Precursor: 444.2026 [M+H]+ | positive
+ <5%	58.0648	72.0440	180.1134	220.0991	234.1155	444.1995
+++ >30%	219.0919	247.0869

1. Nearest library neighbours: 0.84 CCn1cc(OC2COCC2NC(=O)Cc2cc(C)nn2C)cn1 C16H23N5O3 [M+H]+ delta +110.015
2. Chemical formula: C25H25N5O3
3. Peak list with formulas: 247.0869 C16H11N2O+; 219.0919 C15H11N2+
4. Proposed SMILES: Cc1ccc2nc(-c3cccnc3)cc(C(=O)N3CCCC3CC3(C)NC(=O)NC3=O)c2c1
5. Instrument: Orbitrap ID-X
6. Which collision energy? NCE 45%
